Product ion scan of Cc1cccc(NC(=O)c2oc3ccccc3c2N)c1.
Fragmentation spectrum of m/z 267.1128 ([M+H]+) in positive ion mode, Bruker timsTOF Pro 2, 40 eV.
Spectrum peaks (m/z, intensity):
160.040 <84>
132.045 <100>
104.050 <84>
77.038 <32>
